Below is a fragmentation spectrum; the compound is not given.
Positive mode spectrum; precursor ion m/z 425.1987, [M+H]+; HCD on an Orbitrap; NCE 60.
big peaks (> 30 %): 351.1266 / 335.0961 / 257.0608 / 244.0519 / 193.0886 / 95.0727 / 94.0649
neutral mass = 424.1918
precursor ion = C25H30ClN2O2+
fragments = 351.1266 C21H20ClN2O+; 335.0961 C20H16ClN2O+; 244.0519 C14H11ClNO+
formula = C25H29ClN2O2
rdbe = 12
groups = methoxy, benzene ring, pyrazole, aryl chloride
smiles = COc1ccccc1-n1nc(C2CC(C)(C)OC(C)(C)C2)cc1-c1ccc(Cl)cc1
name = Cav 2.2 blocker 1
